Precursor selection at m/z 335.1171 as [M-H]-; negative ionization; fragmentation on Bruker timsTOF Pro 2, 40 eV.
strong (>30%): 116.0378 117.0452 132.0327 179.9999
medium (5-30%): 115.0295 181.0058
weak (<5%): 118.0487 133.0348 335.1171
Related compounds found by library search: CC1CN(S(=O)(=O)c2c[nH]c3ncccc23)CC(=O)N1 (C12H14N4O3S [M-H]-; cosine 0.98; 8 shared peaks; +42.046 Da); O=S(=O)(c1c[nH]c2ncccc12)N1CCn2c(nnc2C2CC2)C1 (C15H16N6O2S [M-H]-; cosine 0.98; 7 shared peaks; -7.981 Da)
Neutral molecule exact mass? 336.1256
Formula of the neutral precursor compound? C15H20N4O3S
Rings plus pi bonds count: 8
In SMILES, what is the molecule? c1ccc2c(S(=O)(=O)N3CCNC(=O)C3CC(C)C)c[nH]c2n1
